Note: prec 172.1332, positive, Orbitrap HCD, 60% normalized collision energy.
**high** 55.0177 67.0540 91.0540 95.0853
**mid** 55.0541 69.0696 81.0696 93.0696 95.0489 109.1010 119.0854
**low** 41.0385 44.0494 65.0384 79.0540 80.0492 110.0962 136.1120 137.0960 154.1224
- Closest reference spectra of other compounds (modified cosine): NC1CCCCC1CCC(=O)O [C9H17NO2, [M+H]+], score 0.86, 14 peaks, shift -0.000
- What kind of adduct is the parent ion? [M+H]+
- So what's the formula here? C9H17NO2
- Major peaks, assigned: 95.0853 C7H11+, 93.0696 C7H9+, 67.0540 C5H7+, 55.0541 C4H7+, 55.0177 C3H3O+
- SMILES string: NCC1(CC(=O)O)CCCCC1
- Assigned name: gabapentin
